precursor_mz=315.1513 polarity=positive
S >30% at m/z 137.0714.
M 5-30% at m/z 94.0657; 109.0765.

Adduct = [M+H]+
Formula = C18H19FN2O2
Precursor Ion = C18H20FN2O2+
Fragments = 137.0714 C7H9N2O+; 109.0765 C6H9N2+; 94.0657 C6H8N+
Smiles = C(=O)(NC1(c2cccc(F)c2)CCOCC1)c1ccnc(C)c1
Instrument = Bruker timsTOF Pro 2
Collision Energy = 40 eV
Ccs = 182.7
